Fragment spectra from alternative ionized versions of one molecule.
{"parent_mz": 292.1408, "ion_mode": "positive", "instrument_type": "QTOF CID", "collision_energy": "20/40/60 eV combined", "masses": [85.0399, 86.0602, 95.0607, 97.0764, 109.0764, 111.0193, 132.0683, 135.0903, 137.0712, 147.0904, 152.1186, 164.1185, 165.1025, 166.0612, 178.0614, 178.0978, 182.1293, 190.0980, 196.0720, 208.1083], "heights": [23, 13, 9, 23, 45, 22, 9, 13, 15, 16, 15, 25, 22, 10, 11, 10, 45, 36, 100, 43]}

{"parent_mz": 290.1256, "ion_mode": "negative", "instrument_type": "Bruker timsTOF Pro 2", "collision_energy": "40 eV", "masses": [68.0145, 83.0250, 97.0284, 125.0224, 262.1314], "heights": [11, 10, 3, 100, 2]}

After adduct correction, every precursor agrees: 291.1335 from 292.1408 as [M+H]+, 291.1329 from 290.1256 as [M-H]-.
Formula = C13H17N5O3
Fragments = from the [M+H]+ precursor, 208.1083 C10H14N3O2+; 196.0720 C8H10N3O3+; 190.0980 C10H12N3O+; 182.1293 C9H16N3O+; 109.0764 C6H9N2+
Smiles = Cc1c(C2OCCC2NC(=O)Nc2ccon2)cnn1C
